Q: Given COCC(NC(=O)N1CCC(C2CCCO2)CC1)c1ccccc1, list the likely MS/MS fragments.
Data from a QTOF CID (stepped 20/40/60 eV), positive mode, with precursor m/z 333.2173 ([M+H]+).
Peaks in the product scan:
strong (>30%): 138.128 156.139 182.118 333.218
medium (5-30%): 71.050 77.039 79.055 91.055 93.071 95.086 96.082 103.055 105.070 135.081 199.145 301.192
weak (<5%): 82.066 109.102 110.098 117.071
